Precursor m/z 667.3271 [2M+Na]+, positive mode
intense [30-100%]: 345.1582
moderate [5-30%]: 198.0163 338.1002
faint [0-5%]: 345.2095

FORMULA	C20H22N2O2
PRECURSOR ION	C40H44N4NaO4+
FRAGMENTS	345.1582 C20H22N2NaO2+
INSTRUMENT	Bruker timsTOF Pro 2
COLLISION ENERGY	60 eV
CCS	258.8
